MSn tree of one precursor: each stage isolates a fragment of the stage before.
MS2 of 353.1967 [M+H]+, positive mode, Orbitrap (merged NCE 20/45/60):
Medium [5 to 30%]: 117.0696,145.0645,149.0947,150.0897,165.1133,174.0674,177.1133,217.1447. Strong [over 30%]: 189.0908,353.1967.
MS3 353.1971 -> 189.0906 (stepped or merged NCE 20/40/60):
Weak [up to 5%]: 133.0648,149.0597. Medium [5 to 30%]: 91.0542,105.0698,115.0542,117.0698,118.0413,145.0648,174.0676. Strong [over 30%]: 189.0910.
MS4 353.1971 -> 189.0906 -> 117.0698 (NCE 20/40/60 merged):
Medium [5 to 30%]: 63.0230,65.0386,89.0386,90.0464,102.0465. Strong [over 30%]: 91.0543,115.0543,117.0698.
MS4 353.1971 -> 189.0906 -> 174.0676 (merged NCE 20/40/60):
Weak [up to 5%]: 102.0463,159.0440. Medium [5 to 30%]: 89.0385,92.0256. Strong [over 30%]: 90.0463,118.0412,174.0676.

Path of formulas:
C20H25N4O2+ -(C8H12N4)-> C12H13O2+ -(C3H4O2)-> C9H9+
C20H25N4O2+ -(C8H12N4)-> C12H13O2+ -(CH3)-> C11H10O2+
{"formula": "C20H24N4O2", "smiles": "C1CCN(c2cc(N3CCCC3)ncn2)C1c1ccc2c(c1)OCCO2"}
